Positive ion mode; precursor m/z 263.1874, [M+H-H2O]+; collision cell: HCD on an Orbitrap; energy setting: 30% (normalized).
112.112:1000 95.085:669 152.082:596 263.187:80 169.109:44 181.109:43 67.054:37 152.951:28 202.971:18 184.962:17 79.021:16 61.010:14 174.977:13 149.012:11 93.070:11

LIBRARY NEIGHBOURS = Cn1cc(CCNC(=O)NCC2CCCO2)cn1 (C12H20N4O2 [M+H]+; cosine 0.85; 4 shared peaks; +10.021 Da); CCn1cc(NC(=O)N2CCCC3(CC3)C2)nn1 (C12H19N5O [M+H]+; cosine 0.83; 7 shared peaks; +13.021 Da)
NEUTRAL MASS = 280.1899
FORMULA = C14H24N4O2
FRAGMENTS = 181.109 C8H13N4O+, 169.109 C7H13N4O+, 152.082 C7H10N3O+, 112.112 C7H14N+, 95.085 C7H11+, 67.054 C5H7+
SMILES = CCc1nn(C)cc1NC(=O)NCC1(O)CCCCC1
